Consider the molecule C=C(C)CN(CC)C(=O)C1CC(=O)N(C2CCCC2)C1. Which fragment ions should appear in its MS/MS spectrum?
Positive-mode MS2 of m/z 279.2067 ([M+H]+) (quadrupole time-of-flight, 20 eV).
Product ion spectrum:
strong (>30%): 98.0968 182.1181 211.1446 279.2070
medium (5-30%): 100.1123
weak (<5%): 154.1224
